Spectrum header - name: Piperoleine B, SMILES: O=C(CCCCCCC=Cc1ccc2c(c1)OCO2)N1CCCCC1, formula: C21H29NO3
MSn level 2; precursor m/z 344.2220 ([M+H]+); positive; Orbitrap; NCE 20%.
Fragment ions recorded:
344.222,100% (C21H30NO3+)
86.097,28% (C5H12N+)
135.044,14% (C8H7O2+)
84.081,6% (C5H10N+)
222.186,6% (C14H24NO+)
98.097,3% (C6H12N+)
